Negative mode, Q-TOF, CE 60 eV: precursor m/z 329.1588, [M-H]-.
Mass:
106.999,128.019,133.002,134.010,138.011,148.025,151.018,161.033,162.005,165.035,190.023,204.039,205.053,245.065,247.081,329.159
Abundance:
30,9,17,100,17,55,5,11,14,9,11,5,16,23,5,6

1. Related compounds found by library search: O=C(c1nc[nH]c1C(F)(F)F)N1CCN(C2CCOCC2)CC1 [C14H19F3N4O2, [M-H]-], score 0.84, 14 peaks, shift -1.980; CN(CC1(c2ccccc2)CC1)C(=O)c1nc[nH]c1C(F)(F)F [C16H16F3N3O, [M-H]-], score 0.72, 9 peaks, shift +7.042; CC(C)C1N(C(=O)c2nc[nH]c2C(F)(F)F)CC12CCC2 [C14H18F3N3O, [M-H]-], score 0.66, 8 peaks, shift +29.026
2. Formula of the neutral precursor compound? C15H21F3N4O
3. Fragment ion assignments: 245.065 C9H8F3N4O-; 138.011 C5HFN3O-; 134.010 C4HF3N2-
4. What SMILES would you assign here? O=C(c1nc[nH]c1C(F)(F)F)N1CCN(C2CCCCC2)CC1
